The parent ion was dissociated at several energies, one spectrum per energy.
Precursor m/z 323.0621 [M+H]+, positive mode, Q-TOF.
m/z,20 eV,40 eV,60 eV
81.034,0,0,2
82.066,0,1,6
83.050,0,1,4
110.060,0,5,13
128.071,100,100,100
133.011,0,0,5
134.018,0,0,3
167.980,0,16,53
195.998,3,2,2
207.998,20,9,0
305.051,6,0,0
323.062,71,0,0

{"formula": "C15H15ClN2O2S", "smiles": "O=C(O)C1CCN(Cc2nc(-c3cccc(Cl)c3)cs2)C1"}
